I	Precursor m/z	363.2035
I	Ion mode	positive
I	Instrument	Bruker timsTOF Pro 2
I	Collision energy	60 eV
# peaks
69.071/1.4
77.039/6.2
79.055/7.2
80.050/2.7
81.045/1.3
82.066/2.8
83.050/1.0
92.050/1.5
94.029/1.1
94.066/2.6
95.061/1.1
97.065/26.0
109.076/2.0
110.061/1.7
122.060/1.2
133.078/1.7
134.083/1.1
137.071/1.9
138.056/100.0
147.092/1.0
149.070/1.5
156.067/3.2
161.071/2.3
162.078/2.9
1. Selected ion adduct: [M+H]+
2. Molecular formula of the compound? C18H26N4O4
3. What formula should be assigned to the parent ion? C18H27N4O4+
4. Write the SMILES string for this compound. CC(C)c1noc(C(NC(=O)c2cc(C(C)C)on2)C2CCOCC2)n1
